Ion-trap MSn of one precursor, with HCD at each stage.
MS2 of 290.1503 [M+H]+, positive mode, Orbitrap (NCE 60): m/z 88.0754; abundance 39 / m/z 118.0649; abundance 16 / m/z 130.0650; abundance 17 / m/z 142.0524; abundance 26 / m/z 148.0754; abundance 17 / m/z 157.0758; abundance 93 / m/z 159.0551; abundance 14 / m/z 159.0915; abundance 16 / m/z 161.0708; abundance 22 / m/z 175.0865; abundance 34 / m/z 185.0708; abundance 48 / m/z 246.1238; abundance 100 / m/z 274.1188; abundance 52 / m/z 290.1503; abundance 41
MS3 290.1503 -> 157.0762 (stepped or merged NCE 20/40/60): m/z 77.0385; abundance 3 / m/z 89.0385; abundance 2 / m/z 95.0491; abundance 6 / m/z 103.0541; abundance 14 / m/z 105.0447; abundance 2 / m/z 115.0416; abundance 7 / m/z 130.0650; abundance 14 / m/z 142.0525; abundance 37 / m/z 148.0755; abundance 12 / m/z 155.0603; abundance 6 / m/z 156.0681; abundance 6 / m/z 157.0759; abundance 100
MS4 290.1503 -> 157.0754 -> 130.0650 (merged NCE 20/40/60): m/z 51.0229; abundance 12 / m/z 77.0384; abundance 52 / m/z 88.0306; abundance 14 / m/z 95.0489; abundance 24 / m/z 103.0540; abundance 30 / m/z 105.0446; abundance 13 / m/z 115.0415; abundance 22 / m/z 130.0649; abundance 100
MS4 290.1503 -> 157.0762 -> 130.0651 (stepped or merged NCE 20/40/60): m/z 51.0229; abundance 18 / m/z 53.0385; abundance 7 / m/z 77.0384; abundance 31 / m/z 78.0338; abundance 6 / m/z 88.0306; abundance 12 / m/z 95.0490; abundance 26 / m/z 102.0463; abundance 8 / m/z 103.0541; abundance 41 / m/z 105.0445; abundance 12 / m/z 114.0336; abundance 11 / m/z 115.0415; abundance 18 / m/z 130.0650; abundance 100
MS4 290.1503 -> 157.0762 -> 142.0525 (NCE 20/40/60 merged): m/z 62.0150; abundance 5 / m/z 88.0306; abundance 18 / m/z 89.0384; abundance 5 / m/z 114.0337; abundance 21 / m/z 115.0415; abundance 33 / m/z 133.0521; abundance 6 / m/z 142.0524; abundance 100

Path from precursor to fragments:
C15H20N3O3+ -(C5H11NO3)-> C10H9N2+ -(CHN)-> C9H8N+
C15H20N3O3+ -(C5H11NO3)-> C10H9N2+ -(CHN)-> C9H8N+
C15H20N3O3+ -(C5H11NO3)-> C10H9N2+ -(CH3)-> C9H6N2+
1. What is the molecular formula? C15H19N3O3
2. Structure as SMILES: Cc1cc(C(C)O)c2nc(N3CCOCC3)cc(=O)n2c1
